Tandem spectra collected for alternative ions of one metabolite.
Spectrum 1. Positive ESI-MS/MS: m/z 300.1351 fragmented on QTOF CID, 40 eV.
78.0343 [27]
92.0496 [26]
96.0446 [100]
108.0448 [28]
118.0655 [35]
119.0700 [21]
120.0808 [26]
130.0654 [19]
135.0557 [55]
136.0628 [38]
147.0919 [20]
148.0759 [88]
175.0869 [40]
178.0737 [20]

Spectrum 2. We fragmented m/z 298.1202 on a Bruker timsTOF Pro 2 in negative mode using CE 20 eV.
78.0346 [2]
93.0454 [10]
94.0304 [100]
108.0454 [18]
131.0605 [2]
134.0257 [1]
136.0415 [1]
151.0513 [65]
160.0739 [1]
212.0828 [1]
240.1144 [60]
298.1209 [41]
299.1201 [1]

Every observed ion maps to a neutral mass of 299.1278 from 300.1351 as [M+H]+, 299.1275 from 298.1202 as [M-H]-.
1. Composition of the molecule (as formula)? C16H17N3O3
2. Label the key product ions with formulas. from the [M-H]- precursor, 240.1144 C14H14N3O-; 151.0513 C7H7N2O2-; 108.0454 C6H6NO-; 94.0304 C5H4NO-
3. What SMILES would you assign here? c1ncccc1OCC(=O)NC1CCOC1c1cccnc1
